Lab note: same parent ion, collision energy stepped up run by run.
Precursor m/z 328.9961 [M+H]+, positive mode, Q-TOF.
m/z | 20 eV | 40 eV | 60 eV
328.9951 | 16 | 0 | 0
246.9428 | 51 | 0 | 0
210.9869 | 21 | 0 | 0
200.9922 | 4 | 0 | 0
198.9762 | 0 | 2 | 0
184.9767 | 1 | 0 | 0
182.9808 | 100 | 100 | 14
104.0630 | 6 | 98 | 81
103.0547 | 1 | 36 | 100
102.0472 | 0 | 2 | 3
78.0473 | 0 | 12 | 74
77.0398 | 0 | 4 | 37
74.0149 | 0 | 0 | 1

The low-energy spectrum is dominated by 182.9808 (C8H8Br+), the high-energy spectrum by 103.0547 (C8H7+).
Q: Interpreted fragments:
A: 246.9428 C8H8BrO2S+; 182.9808 C8H8Br+; 104.0630 C8H8+; 103.0547 C8H7+; 77.0398 C6H5+
Q: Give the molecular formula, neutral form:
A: C12H13BrN2O2S
Q: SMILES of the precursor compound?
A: Cc1ccn(S(=O)(=O)c2cc(Br)c(C)cc2C)n1
